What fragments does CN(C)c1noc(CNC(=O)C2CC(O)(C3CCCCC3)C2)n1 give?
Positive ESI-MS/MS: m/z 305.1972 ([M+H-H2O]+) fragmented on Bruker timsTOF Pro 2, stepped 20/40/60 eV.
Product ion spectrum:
67.055 (10, C5H7+), 71.061 (8), 77.039 (21, C6H5+), 79.055 (24, C6H7+), 81.070 (13, C6H9+), 91.055 (18, C7H7+), 93.070 (40, C7H9+), 105.070 (3, C8H9+), 107.086 (20, C8H11+), 114.067 (9, C4H8N3O+), 126.066 (49, C5H8N3O+), 135.117 (100, C10H15+), 143.093 (63, C5H11N4O+), 163.112 (9, C11H15O+), 192.138 (5, C12H18NO+), 305.197 (13, C16H25N4O2+)
Ion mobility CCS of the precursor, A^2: 186.9
